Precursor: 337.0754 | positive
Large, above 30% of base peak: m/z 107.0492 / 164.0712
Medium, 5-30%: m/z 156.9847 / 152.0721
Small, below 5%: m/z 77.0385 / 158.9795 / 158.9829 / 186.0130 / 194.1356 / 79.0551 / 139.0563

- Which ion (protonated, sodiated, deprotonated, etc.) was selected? [M+H]+
- What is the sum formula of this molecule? C16H14ClFN2O3
- What's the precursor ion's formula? C16H15ClFN2O3+
- In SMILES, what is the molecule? NC(=O)COc1ccc(CNC(=O)c2cccc(F)c2Cl)cc1
- What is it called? N-{[4-(carbamoylmethoxy)phenyl]methyl}-2-chloro-3-fluorobenzamide
- Instrument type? Bruker timsTOF Pro 2
- CE: 20/40/60 eV combined
- Collision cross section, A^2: 177.4
